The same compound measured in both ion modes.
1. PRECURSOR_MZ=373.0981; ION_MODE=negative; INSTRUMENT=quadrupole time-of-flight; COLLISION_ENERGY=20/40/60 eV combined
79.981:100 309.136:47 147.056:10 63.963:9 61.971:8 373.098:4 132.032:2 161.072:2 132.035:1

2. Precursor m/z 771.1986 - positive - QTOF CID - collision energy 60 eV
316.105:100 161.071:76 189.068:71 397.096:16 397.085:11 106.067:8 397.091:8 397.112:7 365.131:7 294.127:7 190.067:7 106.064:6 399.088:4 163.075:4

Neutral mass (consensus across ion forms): 374.1054 from 373.0981 as [M-H]-, 374.1047 from 771.1986 as [2M+Na]+
What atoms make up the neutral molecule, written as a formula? C17H18N4O4S
Key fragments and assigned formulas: from the [2M+Na]+ precursor, 316.105 C17H15N3NaO2+, 161.071 C9H9N2O+, 106.064 C7H8N+
Inferred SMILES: C(c1ccc(NC(=O)Cn2c(=O)n(C)c3ccccc32)cc1)S(N)(=O)=O
